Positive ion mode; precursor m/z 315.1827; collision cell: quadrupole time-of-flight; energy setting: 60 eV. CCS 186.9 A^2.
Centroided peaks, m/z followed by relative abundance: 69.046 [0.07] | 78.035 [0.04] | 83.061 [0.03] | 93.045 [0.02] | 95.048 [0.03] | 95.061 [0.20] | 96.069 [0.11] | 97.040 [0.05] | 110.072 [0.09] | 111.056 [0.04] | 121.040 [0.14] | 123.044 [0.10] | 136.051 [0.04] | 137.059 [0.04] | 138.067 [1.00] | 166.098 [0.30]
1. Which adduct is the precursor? [M+H]+
2. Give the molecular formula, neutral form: C17H22N4O2
3. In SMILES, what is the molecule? CCc1ccccc1NC(=O)C(=O)Nc1c(C)nn(CC)c1C
